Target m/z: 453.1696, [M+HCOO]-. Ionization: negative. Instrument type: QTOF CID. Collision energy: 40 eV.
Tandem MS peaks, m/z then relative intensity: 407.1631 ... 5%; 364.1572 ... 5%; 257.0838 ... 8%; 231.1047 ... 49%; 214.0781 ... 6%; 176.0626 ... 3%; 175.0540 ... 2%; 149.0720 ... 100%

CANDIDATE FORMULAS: C14H26F5N4O2P (+0.1 ppm), C21H21FN6O2 (+1.0 ppm), C22H29ClO5 (+2.6 ppm); 137 CHNOPSFCl formulas within 10 ppm
FORMULA: C21H21FN6O2
FRAGMENTS: 407.1631 C21H20FN6O2-; 364.1572 C20H19FN5O-; 231.1047 C12H12FN4-; 214.0781 C12H9FN3-; 149.0720 C8H9N2O-
NAME: 5-({[3-(4-fluorophenyl)-5H,6H,7H,8H-[1,2,4]triazolo[4,3-a]pyridin-6-yl]carbamoyl}amino)-2-methylbenzamide
SMILES: c1cc(-c2nnc3n2CC(NC(=O)Nc2ccc(C)c(C(N)=O)c2)CC3)ccc1F
